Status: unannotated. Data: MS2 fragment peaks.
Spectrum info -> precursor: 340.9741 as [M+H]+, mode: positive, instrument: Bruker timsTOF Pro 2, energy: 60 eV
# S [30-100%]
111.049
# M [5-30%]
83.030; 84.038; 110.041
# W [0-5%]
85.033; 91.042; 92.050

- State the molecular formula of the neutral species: C13H7BrF2N2O2
- Translate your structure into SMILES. O=c1oc2cc(F)c(Br)cc2n1Cc1cncc(F)c1
